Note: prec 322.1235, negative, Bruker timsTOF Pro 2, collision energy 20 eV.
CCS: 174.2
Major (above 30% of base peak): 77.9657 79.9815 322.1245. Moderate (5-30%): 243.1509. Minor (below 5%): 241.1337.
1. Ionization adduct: [M-H]-
2. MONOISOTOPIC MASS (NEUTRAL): 323.1304
3. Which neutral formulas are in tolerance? C15H21N3O3S (+1.3 ppm), C18H17F4N (+3.3 ppm), C14H26ClNO3S (-4.4 ppm), C10H19F2N7OS (-9.9 ppm); 42 CHNOPSFCl formulas within 10 ppm
4. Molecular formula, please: C15H21N3O3S
5. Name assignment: N-[(1-phenylcyclopropyl)methyl]-1-sulfamoylpyrrolidine-2-carboxamide
6. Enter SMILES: NS(=O)(=O)N1CCCC1C(=O)NCC1(c2ccccc2)CC1
